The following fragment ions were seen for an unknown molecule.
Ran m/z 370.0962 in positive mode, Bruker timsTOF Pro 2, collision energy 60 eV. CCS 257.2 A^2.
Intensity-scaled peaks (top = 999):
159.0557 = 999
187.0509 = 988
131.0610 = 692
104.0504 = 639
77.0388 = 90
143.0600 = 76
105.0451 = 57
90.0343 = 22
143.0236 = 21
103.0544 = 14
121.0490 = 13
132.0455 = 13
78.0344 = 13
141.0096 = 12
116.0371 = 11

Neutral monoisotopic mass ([M+H]+): 370.0962 - 1.0073 = 369.0889 Da
130 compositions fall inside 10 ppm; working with C19H16ClN3O3 (+2.5 ppm; RDBE 13).
The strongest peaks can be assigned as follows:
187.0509 C10H7N2O2+, loss of C9H10ClNO
159.0557 C9H7N2O+, loss of C10H10ClNO2
143.0600 C9H7N2+, loss of C10H10ClNO3
131.0610 C8H7N2+, loss of C11H10ClNO3
77.0388 C6H5+, loss of C13H12ClN3O3; phenyl
Fragment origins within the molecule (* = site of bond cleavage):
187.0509 *C(=O)c1cnc2nc(C)ccc2c1O
159.0557 *c1cnc2nc(C)ccc2c1O
143.0600 *c1cnc2nc(C)ccc2c1*
77.0388 *c1ccccc1*
The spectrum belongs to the C19H16ClN3O3 compound Cc1ccc2c(O)c(C(=O)N3CC(Oc4ccccc4Cl)C3)cnc2n1.
